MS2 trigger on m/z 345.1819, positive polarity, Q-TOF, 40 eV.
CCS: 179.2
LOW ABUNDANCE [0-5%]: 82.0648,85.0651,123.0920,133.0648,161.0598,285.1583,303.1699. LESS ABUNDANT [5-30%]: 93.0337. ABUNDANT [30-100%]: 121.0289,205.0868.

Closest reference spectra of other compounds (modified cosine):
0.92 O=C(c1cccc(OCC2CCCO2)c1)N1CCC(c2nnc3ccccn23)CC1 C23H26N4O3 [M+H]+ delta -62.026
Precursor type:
[M+H]+
Chemical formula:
C19H24N2O4
Proposed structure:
O=C1CC2CCC(CN1)N2C(=O)c1cccc(OCC2CCCO2)c1
Name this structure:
9-{3-[(oxolan-2-yl)methoxy]benzoyl}-3,9-diazabicyclo[4.2.1]nonan-4-one
